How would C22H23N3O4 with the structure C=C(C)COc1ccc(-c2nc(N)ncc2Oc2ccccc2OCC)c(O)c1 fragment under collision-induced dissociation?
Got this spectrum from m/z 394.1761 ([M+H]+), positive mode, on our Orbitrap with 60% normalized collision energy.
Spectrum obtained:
strong (>30%): 81.033 109.028 202.061 224.081 241.084 242.092 270.123
medium (5-30%): 201.053 214.097 228.076 254.092 256.108
